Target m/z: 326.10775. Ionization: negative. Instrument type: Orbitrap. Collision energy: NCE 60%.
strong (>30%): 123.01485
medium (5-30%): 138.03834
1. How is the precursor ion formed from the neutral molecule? [M-H]-
2. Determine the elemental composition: C16H17N5OS
3. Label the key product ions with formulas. 138.03834 C7H8NS-; 123.01485 C6H5NS-
4. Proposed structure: c1nccn2c(NCCC(=O)Nc3ccc(SC)cc3)cnc12
5. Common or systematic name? 3-({IMIDAZO[1,2-A]PYRAZIN-3-YL}AMINO)-N-[4-(METHYLSULFANYL)PHENYL]PROPANAMIDE
